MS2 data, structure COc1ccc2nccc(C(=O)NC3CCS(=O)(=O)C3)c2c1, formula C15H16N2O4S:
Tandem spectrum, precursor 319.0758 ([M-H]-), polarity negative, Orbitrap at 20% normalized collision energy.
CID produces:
strong (>30%): 319.0750 [C15H15N2O4S-]
medium (5-30%): 78.9853 [CH3O2S-] 201.0661 [C11H9N2O2-]
weak (<5%): 41.9980 [CNO-] 63.9619 [O2S-] 227.0810 [C13H11N2O2-] 243.0761 255.1129 [C15H15N2O2-]
